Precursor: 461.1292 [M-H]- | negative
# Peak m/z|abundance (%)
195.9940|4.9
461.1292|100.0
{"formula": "C24H22N4O4S", "smiles": "C1Cc2ccc(CNC(=O)c3ccc(NS(=O)(=O)c4ccc5[nH]c(=O)[nH]c5c4)cc3)cc2C1", "instrument": "Orbitrap ID-X", "collision_energy": "20% (normalized)"}
